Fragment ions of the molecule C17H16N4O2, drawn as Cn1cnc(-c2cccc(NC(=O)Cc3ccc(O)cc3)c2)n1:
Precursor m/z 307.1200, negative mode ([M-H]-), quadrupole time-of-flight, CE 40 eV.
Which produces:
173.083 100; 158.060 81; 117.046 8; 131.049 5
CCS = 186.3
